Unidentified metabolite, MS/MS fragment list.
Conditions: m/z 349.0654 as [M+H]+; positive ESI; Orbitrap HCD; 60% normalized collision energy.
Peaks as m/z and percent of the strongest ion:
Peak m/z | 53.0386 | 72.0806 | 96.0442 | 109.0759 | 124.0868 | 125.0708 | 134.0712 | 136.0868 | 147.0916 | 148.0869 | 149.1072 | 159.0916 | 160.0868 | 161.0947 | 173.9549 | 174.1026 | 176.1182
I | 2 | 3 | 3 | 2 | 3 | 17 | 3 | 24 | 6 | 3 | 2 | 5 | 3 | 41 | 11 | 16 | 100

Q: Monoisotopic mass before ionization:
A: 348.0586
Q: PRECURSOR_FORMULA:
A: C15H18BrN4O+
Q: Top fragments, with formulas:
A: 176.1182 C10H14N3+, 174.1026 C10H12N3+, 173.9549 C5H5BrNO+, 161.0947 C9H11N3+, 136.0868 C7H10N3+
Q: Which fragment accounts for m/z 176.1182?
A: C10H14N3+
Q: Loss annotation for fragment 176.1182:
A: C5H4BrNO
Q: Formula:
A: C15H17BrN4O
Q: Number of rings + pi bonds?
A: 9
Q: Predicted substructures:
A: aniline nitrogen, pyridine, pyrrolidine, pyrimidine, aryl bromide
Q: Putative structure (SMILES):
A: CCc1cnc(N2CCC(Oc3ccncc3Br)C2)nc1
